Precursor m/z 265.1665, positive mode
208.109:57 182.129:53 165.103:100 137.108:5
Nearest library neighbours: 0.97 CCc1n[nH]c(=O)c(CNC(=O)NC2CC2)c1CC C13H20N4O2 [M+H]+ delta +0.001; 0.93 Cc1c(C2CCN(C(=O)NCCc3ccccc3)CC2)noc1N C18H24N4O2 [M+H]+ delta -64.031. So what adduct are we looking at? [M+H]+. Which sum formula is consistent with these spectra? C13H20N4O2. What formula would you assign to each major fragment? 208.109 C10H14N3O2+, 182.129 C9H16N3O+, 165.103 C9H13N2O+. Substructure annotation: urea. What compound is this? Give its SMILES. C=CCNC(=O)NCc1c(CC)c(CC)n[nH]c1=O. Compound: 1-[(5,6-diethyl-3-oxo-2,3-dihydropyridazin-4-yl)methyl]-3-(prop-2-en-1-yl)urea. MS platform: Bruker timsTOF Pro 2. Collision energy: 20 eV. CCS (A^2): 160.8.
